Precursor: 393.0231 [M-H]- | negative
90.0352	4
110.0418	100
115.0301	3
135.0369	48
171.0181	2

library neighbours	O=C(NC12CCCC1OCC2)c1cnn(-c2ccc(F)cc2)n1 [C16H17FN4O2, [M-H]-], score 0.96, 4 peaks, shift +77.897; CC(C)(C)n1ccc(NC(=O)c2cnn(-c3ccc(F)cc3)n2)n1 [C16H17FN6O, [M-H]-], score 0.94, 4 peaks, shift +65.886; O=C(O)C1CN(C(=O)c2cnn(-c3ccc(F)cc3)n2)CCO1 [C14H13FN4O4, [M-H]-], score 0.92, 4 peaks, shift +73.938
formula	C16H12ClFN4O3S
smiles	c1(F)ccc(-n2ncc(C(=O)Nc3cc(S(C)(=O)=O)ccc3Cl)n2)cc1
name	N-(2-chloro-5-methanesulfonylphenyl)-2-(4-fluorophenyl)-2H-1,2,3-triazole-4-carboxamide
instrument	Bruker timsTOF Pro 2
collision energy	60 eV
ccs	192.1
